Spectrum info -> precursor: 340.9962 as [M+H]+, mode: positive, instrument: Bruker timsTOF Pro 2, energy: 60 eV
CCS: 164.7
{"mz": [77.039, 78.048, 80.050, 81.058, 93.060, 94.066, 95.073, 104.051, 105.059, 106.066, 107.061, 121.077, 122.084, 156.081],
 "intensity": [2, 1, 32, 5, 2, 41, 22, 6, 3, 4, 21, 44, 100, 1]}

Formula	C13H13BrN2O2S
Smiles	Cc1ccc(NS(=O)(=O)c2ccccc2Br)c(C)n1
Name	2-bromo-N-(2,6-dimethylpyridin-3-yl)benzene-1-sulfonamide
